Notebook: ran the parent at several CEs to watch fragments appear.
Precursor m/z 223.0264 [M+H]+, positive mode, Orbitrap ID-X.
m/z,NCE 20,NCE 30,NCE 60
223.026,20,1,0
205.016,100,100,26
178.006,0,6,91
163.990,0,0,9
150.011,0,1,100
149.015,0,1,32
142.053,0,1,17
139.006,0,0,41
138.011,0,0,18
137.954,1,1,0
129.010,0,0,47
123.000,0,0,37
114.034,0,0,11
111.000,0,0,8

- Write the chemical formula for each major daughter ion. 205.016 C10H6ClN2O+; 142.053 C9H6N2+
- Identify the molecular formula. C10H7ClN2O2
- Which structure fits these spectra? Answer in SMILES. O=C(O)c1cn[nH]c1-c1cccc(Cl)c1
